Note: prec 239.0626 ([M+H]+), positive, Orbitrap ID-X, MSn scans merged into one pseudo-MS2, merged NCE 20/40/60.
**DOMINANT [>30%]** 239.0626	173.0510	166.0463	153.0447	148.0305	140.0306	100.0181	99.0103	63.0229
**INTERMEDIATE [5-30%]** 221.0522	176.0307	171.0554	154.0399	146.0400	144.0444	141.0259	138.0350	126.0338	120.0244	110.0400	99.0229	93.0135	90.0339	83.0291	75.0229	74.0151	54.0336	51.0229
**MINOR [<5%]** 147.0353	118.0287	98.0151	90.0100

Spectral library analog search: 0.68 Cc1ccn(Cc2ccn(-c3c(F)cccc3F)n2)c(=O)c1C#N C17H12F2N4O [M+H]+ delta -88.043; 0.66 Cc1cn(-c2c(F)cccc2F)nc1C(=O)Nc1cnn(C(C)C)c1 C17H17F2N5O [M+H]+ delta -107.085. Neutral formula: C11H8F2N2O2. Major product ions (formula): 221.0522 C11H7F2N2O+; 173.0510 C10H6FN2+; 153.0447 C10H5N2+; 75.0229 C6H3+; 74.0151 C6H2+. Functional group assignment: carboxylic acid; benzene ring; pyrazole; aryl fluoride. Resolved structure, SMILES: C(=O)(O)c1nn(-c2c(F)cccc2F)cc1C.
